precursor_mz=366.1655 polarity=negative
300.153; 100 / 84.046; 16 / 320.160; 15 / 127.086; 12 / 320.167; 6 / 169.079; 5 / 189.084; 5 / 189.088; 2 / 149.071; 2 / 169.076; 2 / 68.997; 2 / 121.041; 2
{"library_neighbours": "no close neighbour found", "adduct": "[M+HCOO]-", "formula": "C14H22F3N3O2", "fragments": "320.160 C14H21F3N3O2-; 300.153 C14H20F2N3O2-; 84.046 C4H6NO-", "neutral_losses": "CH2O2 (formic acid from the adduct) to 320.160", "smiles": "O=C(NCCNC(=O)C1CC1)C1CCN(CC(F)(F)F)CC1", "instrument": "Bruker timsTOF Pro 2", "collision_energy": "40 eV", "ccs": "187.1"}
